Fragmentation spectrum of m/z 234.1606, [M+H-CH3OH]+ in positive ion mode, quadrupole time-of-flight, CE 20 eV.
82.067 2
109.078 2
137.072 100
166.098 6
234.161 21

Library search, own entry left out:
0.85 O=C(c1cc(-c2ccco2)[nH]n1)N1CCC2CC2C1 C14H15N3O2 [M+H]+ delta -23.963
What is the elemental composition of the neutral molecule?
C14H23N3O2
Give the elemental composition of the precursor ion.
C13H20N3O+
Translate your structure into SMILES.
CCc1nn(C)cc1C(=O)N1CCC(C)(OC)CC1
